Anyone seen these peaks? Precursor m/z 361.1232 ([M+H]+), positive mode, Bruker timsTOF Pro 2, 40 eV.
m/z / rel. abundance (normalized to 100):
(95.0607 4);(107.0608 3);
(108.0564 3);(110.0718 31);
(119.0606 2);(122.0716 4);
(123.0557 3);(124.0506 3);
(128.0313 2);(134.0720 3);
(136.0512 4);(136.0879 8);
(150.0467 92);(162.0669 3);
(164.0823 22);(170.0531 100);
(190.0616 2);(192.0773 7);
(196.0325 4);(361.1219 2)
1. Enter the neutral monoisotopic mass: 360.1146
2. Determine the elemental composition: C16H14F2N6O2
3. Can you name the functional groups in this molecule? lactam; pyridine; pyrazole
4. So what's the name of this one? 4-{3-[6-(difluoromethyl)pyridin-3-yl]-1,2,4-oxadiazol-5-yl}-1-(1-methyl-1H-pyrazol-4-yl)pyrrolidin-2-one
5. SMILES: Cn1cc(N2CC(c3nc(-c4ccc(C(F)F)nc4)no3)CC2=O)cn1
